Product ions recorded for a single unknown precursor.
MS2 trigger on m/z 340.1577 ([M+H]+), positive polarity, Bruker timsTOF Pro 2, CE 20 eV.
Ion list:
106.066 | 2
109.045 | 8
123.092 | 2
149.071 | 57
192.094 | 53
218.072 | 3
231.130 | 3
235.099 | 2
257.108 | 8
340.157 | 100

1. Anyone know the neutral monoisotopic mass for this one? 339.1495
2. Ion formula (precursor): C18H19FN5O+
3. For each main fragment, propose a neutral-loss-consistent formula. 218.072 C11H9FN3O+; 192.094 C10H11FN3+; 149.071 C8H9N2O+; 109.045 C7H6F+
4. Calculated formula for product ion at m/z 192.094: C10H11FN3+
5. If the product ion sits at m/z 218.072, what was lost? C7H10N2
6. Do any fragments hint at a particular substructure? 109.045 = fluorobenzyl
7. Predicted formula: C18H18FN5O
8. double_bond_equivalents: 12
9. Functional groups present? urea, benzene ring, pyridine, pyrazole, aryl fluoride
10. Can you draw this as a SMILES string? CC(NC(=O)Nc1ccnn1Cc1ccccc1F)c1ccncc1
